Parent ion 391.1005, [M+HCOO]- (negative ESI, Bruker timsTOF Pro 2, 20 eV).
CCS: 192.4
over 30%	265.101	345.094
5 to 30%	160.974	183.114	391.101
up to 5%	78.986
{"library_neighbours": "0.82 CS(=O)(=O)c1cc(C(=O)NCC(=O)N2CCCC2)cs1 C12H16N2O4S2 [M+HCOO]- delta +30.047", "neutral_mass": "346.1021", "formula": "C14H22N2O4S2", "fragments": "345.094 C14H21N2O4S2-; 265.101 C13H17N2O2S-; 183.114 C9H15N2O2-; 160.974 C5H5O2S2-; 78.986 CH3O2S-", "groups": "sulfone, methoxy, urea, thiophene", "smiles": "COCC1(CNC(=O)NCc2ccc(S(C)(=O)=O)s2)CCC1"}
